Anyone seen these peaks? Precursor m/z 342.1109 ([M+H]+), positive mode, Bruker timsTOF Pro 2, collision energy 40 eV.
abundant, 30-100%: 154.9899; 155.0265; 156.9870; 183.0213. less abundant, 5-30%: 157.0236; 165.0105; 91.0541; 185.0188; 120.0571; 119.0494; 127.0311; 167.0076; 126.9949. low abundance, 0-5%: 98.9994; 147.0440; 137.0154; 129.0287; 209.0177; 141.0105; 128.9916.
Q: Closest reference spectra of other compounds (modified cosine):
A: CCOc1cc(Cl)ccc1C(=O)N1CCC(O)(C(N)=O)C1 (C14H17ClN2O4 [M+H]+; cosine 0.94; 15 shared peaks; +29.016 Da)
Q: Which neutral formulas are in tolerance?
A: C16H20ClNO5 (+1.8 ppm), C12H13F2N7O3 (-3.4 ppm), C13H17FN5O3P (-4.9 ppm), C10H15N9O3S (+5.2 ppm), C19H16FNO4 (-8.0 ppm); 74 CHNOPSFCl formulas within 10 ppm
Q: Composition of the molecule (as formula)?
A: C16H20ClNO5
Q: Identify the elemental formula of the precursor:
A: C16H21ClNO5+
Q: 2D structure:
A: CCOc1cc(Cl)ccc1C(=O)N1CCC(COC)(C(=O)O)C1
